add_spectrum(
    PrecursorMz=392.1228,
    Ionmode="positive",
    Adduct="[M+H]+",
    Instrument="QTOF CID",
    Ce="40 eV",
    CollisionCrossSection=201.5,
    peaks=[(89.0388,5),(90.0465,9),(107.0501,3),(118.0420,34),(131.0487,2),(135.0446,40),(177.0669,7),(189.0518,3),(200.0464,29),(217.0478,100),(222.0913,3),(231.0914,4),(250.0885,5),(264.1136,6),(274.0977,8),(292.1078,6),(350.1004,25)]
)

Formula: C19H16F3N3O3
Smiles: Cc1cc(-c2nnco2)ccc1NC(=O)c1ccc(COCC(F)(F)F)cc1
